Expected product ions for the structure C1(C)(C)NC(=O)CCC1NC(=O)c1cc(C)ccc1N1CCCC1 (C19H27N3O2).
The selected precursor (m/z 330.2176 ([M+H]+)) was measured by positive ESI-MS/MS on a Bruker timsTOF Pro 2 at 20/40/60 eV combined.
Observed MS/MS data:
strong (>30%): 188.1081 [C12H14NO+] 330.2183 [C19H28N3O2+] 170.0973 [C12H12N+]
medium (5-30%): 155.0738 [C11H9N+] 154.0661 [C11H8N+] 128.0629 [C10H8+]
weak (<5%): 312.2082 [C19H26N3O+] 143.0864 [C11H11+]
Collision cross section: 186.2
